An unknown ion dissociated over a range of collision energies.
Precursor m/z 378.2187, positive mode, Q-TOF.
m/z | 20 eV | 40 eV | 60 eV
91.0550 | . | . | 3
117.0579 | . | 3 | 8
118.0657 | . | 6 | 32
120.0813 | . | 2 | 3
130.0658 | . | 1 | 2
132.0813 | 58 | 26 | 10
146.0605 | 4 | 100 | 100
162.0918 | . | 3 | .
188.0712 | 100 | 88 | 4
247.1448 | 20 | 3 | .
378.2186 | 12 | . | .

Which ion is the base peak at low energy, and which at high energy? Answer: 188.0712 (C11H10NO2+) and 146.0605 (C9H8NO+), respectively.
Question: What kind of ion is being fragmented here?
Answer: [M+H]+
Question: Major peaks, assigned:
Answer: 247.1448 C14H19N2O2+, 188.0712 C11H10NO2+, 146.0605 C9H8NO+, 132.0813 C9H10N+, 118.0657 C8H8N+
Question: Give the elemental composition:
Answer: C23H27N3O2
Question: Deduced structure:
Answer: CC(=O)N1CCc2cc(C(=O)N(C(C)C)C3CCCc4cccnc43)ccc21
